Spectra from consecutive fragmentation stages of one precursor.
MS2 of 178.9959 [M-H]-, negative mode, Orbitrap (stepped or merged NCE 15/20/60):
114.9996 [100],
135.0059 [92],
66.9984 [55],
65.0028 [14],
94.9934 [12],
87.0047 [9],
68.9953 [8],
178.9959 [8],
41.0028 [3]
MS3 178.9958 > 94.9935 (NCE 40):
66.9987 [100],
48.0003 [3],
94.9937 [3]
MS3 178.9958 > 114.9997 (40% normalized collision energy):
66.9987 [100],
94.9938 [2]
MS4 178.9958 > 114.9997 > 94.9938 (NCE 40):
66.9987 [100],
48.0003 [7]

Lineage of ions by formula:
C6H2F3O3- -(CH2F2O2)-> C5FO-
C6H2F3O3- -(CHFO2)-> C5HF2O- -(FH)-> C5FO-
Formula	C6H3F3O3
Smiles	O=C(O)c1ccc(C(F)(F)F)o1
